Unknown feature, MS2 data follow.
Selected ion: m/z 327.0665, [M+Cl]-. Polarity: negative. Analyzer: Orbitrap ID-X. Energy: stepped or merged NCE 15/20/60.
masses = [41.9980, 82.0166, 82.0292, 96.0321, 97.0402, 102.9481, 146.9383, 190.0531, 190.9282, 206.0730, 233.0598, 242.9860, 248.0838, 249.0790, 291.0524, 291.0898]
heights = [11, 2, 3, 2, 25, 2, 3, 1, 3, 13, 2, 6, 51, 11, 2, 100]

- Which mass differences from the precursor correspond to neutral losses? ClH (hydrogen chloride) to 291.0898
- Suggest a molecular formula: C13H13FN4O3
- SMILES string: Cc1cc(NC(=O)CNc2ccc(F)c(C(N)=O)c2)no1
